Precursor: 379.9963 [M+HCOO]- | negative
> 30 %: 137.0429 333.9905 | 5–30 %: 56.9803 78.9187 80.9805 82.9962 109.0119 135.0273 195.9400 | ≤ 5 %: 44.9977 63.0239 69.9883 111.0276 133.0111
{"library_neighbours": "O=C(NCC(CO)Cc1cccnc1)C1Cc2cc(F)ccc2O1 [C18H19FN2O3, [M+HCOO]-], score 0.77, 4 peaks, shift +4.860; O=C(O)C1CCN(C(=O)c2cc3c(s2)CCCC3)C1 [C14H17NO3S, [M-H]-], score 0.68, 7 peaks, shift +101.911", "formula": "C15H14BrNOS", "diagnostic_ions": "78.9187 = bromide", "smiles": "c1(C(=O)Nc2ccc(Br)cc2)cc2c(s1)CCCC2", "name": "N-(4-bromophenyl)-4,5,6,7-tetrahydro-1-benzothiophene-2-carboxamide", "instrument": "Orbitrap ID-X, MSn scans merged into one pseudo-MS2", "collision_energy": "stepped or merged NCE 15/20/40/60"}
